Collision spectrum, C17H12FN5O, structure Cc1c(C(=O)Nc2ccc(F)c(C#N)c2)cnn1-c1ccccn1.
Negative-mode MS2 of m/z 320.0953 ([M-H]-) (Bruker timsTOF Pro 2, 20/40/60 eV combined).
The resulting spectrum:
93.0454 Th, 22 C5H5N2-
108.0252 Th, 4 C6H3FN-
117.0466 Th, 3
135.0369 Th, 100 C7H4FN2-
158.0723 Th, 22 C9H8N3-
161.0155 Th, 3 C8H2FN2O-
184.0511 Th, 4 C10H6N3O-
212.0625 Th, 2
320.0953 Th, 47 C17H11FN5O-
